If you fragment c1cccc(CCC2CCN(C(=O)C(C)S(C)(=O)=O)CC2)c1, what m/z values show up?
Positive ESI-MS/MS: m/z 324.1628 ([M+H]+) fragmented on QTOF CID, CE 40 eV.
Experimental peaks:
-----
85.0886 = 16
112.0761 = 16
126.0918 = 100
140.1076 = 17
141.1154 = 77
174.1281 = 18
188.1441 = 18
190.1599 = 38
-----
CCS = 179.9
